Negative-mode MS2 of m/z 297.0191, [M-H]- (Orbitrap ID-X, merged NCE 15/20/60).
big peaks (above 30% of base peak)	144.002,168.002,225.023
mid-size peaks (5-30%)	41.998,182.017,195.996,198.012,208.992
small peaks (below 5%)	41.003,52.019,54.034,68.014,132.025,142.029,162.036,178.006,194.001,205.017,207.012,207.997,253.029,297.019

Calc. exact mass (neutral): 298.0269
Formula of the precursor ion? C11H7ClFN4O3-
Annotate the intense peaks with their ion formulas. 144.002 C6H4ClFN-, 41.998 CNO-, 41.003 C2HO-
Assignment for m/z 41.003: C2HO-
Seeing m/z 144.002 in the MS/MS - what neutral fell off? C5H3N3O3
Is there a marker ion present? 41.998 = cyanate
Which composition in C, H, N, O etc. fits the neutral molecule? C11H8ClFN4O3
What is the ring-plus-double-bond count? 9
Substructure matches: carboxylic acid; amide; benzene ring; aryl fluoride; aryl chloride
What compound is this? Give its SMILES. O=C(O)Cn1cc(C(=O)Nc2ccc(Cl)c(F)c2)nn1
